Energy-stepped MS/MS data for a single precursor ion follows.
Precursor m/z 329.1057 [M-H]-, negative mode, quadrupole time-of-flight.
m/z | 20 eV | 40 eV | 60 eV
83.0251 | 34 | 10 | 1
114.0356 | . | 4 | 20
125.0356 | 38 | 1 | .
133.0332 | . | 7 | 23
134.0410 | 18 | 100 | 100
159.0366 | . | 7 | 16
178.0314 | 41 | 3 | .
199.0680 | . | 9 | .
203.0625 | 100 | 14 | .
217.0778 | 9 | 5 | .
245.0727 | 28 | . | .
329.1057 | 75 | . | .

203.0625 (C11H8FN2O-) is most intense at low collision energy but is overtaken by 134.0410 (C8H5FN-) at high collision energy.
{"formula": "C16H15FN4O3", "smiles": "Cc1nnc(C2CN(C(=O)c3cc4c(F)cccc4[nH]3)CCO2)o1"}
